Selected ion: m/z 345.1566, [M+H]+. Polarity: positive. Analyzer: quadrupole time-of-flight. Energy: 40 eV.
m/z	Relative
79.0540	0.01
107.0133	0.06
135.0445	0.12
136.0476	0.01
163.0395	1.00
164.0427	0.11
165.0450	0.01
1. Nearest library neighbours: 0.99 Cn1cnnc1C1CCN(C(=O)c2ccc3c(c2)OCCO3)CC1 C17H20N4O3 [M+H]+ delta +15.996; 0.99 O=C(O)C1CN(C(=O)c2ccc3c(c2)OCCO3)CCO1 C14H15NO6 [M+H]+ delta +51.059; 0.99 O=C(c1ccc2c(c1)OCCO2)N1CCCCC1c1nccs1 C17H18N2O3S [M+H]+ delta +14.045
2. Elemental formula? C17H20N4O4
3. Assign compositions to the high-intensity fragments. 163.0395 C9H7O3+; 135.0445 C8H7O2+; 107.0133 C6H3O2+
4. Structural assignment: O1CCOc2cc(C(=O)N3CCN(Cc4noc(C)n4)CC3)ccc21
